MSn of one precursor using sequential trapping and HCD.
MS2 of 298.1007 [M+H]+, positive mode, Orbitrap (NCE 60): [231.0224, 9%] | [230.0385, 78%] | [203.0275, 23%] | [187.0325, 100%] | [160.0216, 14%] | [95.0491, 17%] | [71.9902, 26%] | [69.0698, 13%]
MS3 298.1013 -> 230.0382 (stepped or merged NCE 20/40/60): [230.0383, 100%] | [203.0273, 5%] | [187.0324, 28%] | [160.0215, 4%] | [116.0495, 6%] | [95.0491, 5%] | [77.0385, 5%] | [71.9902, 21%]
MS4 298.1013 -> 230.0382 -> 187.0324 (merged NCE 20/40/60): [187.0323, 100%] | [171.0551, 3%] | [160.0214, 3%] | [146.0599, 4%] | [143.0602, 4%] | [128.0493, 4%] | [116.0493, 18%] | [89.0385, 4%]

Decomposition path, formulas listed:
C16H16N3OS+ -(C5H8)-> C11H8N3OS+ -(CHNO)-> C10H7N2S+
FORMULA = C16H15N3OS
SMILES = CC(C)=CCn1cnc2c(-c3ccccc3)nsc2c1=O
